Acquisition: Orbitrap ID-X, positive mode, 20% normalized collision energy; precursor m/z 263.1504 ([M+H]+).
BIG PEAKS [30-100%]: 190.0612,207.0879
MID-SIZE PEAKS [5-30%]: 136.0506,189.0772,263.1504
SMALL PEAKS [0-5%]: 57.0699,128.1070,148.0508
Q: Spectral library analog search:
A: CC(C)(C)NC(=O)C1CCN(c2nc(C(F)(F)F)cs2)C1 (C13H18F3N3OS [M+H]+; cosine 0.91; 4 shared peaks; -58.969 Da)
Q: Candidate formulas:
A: C13H18N4O2 (+0.6 ppm), C13H26OS2 (+2.4 ppm), C10H19FN4O3 (-3.8 ppm), C8H19ClN8 (+3.8 ppm)
Q: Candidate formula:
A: C13H18N4O2
Q: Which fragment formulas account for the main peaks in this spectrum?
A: 207.0879 C9H11N4O2+; 190.0612 C9H8N3O2+; 189.0772 C9H9N4O+; 136.0506 C6H6N3O+
Q: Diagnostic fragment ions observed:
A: 57.0699 = butyl cation
Q: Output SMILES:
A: c12ccccn1c(=O)n(CCC(=O)NC(C)(C)C)n2
